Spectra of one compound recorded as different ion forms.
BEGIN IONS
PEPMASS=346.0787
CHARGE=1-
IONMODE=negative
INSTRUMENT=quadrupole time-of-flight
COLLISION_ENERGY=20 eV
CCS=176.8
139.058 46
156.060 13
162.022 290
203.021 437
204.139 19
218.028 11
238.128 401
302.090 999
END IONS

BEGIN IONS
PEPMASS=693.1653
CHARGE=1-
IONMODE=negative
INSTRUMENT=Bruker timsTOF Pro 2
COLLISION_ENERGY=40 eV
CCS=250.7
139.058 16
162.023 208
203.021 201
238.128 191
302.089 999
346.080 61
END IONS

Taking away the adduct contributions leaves 347.0860 from 346.0787 as [M-H]-; 347.0863 from 693.1653 as [2M-H]-.
{"formula": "C14H21NO5S2", "fragments": "from the [M-H]- precursor, 302.090 C13H20NO3S2-, 203.021 C8H11O2S2-, 162.022 C5H8NO3S-, 139.058 C8H11S-", "name": "5-tert-butyl-4-{[(2R)-2-(hydroxymethyl)pyrrolidin-1-yl]sulfonyl}thiophene-2-carboxylic acid", "smiles": "c1(C(=O)O)cc(S(=O)(=O)N2CCCC2CO)c(C(C)(C)C)s1"}
